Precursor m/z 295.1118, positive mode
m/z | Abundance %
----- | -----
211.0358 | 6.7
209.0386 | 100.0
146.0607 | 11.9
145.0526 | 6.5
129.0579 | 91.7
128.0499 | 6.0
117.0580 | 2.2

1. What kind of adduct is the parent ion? [M+H]+
2. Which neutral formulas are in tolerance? C14H15F5O (+0.7 ppm), C9H13F3N6O2 (-2.3 ppm), C14H18N2O3S (+2.4 ppm), C13H21Cl2FN2 (-7.0 ppm); 38 CHNOPSFCl formulas within 10 ppm
3. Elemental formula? C14H18N2O3S
4. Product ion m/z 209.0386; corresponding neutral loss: C5H10O
5. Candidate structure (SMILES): c1cc(S(=O)(=O)NC(CC)CCO)c2cccnc2c1
6. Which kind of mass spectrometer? Bruker timsTOF Pro 2
7. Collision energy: 40 eV
8. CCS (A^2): 167.4
